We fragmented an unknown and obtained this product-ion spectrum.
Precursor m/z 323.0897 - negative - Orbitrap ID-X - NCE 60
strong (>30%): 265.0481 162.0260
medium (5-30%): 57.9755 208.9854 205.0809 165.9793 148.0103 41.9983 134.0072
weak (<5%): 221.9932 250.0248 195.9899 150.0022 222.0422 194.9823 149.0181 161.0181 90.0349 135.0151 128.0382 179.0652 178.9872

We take [M-H]-, so the intact neutral weighs 323.0897 + 1.0073 = 324.0970 Da.
The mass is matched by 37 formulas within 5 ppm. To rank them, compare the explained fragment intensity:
C15H20N2O2S2 +1.1 ppm, 100%
C12H16ClF3N4O +1.6 ppm, 79%
C9H19F3N2O5S +0.9 ppm, 77%
C14H22ClFO3S +2.3 ppm, 75%
C7H13F5N6O3 +0.1 ppm, 72%
The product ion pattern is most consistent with C15H20N2O2S2 (mass error +1.1 ppm, RDBE 7).
Main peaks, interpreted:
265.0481 C12H13N2OS2-, loss of C3H6O
208.9854 C8H5N2OS2-, loss of C7H14O
41.9983 CNO-, loss of C14H19NOS2; cyanate
Substructures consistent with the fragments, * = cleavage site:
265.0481 *Cc1sc2[nH]c(=S)n(CC(C)C)c(=O)c2c1C*
The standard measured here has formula C15H20N2O2S2 and structure CC(C)Cn1c(=S)[nH]c2sc3c(c2c1=O)CC(C)(C)OC3.
